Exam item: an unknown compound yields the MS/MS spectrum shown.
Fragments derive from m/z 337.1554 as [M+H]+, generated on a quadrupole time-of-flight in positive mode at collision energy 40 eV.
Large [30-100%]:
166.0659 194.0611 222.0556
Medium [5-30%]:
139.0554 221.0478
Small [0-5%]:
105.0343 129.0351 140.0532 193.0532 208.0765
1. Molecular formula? C20H20N2O3
2. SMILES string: CC1(C)CN(C(=O)c2ccc3noc(-c4ccccc4)c3c2)CCO1
3. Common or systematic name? 5-(2,2-dimethylmorpholine-4-carbonyl)-3-phenyl-2,1-benzoxazole
